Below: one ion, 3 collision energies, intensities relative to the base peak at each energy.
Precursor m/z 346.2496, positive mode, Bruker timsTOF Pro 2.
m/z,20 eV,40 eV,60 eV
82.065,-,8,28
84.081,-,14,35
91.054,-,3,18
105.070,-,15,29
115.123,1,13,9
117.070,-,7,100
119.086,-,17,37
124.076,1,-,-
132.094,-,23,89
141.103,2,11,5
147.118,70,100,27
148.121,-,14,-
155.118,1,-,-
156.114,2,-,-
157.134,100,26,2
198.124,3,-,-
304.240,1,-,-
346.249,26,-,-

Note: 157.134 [C8H17N2O+] is the top peak at low CE, replaced by 117.070 [C9H9+] once the energy is high.
ADDUCT	[M+H]+
FRAGMENTS	157.134 C8H17N2O+, 147.118 C11H15+, 141.103 C7H13N2O+, 132.094 C10H12+, 119.086 C9H11+, 117.070 C9H9+, 115.123 C6H15N2+, 91.054 C7H7+
FORMULA	C20H31N3O2
SMILES	CC(=O)N1CCC(CN(C)C(=O)NCc2ccc(C(C)(C)C)cc2)C1
NAME	3-[(1-acetylpyrrolidin-3-yl)methyl]-1-[(4-tert-butylphenyl)methyl]-3-methylurea
